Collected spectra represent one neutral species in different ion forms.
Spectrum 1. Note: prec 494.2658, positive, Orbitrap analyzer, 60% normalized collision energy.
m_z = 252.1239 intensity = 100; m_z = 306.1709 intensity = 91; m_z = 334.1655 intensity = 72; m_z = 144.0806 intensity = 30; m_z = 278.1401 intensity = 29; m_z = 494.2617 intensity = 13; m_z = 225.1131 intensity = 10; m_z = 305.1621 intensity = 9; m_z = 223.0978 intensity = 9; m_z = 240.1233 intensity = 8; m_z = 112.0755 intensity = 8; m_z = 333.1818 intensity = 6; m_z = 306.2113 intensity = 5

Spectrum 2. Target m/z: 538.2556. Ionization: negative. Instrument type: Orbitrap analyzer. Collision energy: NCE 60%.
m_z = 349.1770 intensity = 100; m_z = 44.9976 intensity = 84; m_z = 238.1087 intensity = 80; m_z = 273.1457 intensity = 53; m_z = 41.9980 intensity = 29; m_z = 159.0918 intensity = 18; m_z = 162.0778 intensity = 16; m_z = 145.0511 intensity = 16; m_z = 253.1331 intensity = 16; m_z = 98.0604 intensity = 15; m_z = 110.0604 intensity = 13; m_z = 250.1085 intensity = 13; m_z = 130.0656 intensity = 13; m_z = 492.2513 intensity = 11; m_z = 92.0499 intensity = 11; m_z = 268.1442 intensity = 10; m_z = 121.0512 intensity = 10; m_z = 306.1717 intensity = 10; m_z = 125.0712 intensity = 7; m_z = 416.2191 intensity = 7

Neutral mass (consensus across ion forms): 493.2585 from 494.2658 as [M+H]+; 493.2574 from 538.2556 as [M+HCOO]-
Molecular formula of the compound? C29H31N7O. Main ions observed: from the [M+H]+ precursor, 334.1655 C19H20N5O+; 306.1709 C18H20N5+; 278.1401 C16H16N5+; 252.1239 C14H14N5+; 144.0806 C10H10N+. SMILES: Cc1nnc(N2CCC(C(=O)NCCc3c[nH]c4ccccc34)CC2)c2nn(-c3ccccc3)c(C)c12. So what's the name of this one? 1-{3,4-DIMETHYL-2-PHENYL-2H-PYRAZOLO[3,4-D]PYRIDAZIN-7-YL}-N-[2-(1H-INDOL-3-YL)ETHYL]PIPERIDINE-4-CARBOXAMIDE.
